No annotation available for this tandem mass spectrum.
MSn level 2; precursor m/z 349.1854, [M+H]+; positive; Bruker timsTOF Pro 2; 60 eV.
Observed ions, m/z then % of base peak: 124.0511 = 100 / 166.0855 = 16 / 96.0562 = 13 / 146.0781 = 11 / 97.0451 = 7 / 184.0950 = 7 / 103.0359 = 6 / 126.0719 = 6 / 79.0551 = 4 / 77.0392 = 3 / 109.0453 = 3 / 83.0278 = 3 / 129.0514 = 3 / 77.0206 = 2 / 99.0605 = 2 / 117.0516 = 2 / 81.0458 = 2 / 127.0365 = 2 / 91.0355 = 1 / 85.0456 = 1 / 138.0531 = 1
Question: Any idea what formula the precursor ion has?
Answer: C15H24F3N4O2+
Question: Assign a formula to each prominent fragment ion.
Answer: 184.0950 C7H13F3NO+; 146.0781 C7H10F2N+; 124.0511 C5H6N3O+; 103.0359 C5H5F2+; 96.0562 C4H6N3+
Question: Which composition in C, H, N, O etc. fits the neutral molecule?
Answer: C15H23F3N4O2
Question: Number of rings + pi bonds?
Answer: 5
Question: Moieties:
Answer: alcohol, urea, pyrazole, trifluoromethyl
Question: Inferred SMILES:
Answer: Cc1cc(NC(=O)N2CCCC(O)(C(F)(F)F)CC2)nn1C(C)C
